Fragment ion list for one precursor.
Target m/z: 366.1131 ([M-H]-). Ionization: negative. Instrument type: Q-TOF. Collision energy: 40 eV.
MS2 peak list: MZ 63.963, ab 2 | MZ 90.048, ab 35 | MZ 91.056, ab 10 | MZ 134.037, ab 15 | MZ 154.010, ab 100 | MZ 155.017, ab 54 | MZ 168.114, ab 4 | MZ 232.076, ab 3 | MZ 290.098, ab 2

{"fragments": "168.114 C8H14N3O-, 155.017 C7H7O2S-, 154.010 C5H4N3OS-, 91.056 C7H7-, 90.048 C7H6-", "formula": "C16H21N3O5S", "smiles": "COCCn1nc(C)c(NS(=O)(=O)c2ccc(C(=O)O)cc2C)c1C"}
